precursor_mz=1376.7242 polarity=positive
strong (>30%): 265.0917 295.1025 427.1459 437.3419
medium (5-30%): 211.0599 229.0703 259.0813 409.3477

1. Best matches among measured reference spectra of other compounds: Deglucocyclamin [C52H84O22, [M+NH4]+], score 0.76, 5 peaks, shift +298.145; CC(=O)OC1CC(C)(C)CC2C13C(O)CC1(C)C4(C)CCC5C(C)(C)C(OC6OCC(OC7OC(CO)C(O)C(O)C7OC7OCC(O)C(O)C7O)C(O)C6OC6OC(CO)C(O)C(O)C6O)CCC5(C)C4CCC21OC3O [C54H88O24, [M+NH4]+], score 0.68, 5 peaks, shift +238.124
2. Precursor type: [M+NH4]+
3. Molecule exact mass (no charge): 1358.6871
4. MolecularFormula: C67H106O28
5. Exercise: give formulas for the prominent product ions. 295.1025 C11H19O9+; 265.0917 C10H17O8+; 259.0813 C11H15O7+; 229.0703 C10H13O6+
6. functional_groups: carboxylic acid; ester; alcohol; glycoside
7. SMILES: C=CC(C)(O)CCC=C(C)C(=O)OC1CC2(C(=O)O)CCC3(C)C(=CCC4C5(C)CCC(OC6OC(COC7OCC(O)C(O)C7O)C(O)C(OC7OCC(O)C(O)C7O)C6OC6OC(CO)C(O)C(O)C6OC6OCC(O)C(O)C6O)C(C)(C)C5CCC43C)C2CC1(C)C
8. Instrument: Orbitrap ID-X
9. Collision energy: NCE 15
